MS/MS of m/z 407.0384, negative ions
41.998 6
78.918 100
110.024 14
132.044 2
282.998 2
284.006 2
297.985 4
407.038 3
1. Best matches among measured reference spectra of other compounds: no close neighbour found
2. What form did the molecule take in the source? [M-H]-
3. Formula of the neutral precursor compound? C21H17BrN2O2
4. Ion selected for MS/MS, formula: C21H16BrN2O2-
5. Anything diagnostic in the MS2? 78.918 = bromide, 41.998 = cyanate
6. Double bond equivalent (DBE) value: 14
7. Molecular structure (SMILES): O=C(NCC(c1ccc(Br)cc1)c1c[nH]c2ccccc12)c1ccco1
8. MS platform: Orbitrap ID-X
9. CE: 30% (normalized)
